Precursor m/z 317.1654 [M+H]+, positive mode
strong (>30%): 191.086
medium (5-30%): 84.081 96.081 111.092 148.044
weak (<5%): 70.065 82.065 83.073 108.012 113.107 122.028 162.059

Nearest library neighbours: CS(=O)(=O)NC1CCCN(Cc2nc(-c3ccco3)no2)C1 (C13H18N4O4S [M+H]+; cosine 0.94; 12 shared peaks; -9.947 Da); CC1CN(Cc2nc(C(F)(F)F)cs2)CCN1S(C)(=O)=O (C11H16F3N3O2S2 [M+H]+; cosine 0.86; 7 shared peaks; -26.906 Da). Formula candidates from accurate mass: C10H25FN4O4S (+0.2 ppm), C13H24N4O3S (+3.8 ppm), C15H22F2N2O3 (-5.5 ppm), C16H26FO3P (-7.1 ppm); 35 CHNOPSFCl formulas within 10 ppm. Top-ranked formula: C13H24N4O3S. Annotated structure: CC(C)(C)c1nc(CN2CCCC(NS(C)(=O)=O)C2)no1. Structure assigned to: N-{1-[(5-tert-butyl-1,2,4-oxadiazol-3-yl)methyl]piperidin-3-yl}methanesulfonamide. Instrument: Bruker timsTOF Pro 2. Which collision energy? 40 eV. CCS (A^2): 175.5.
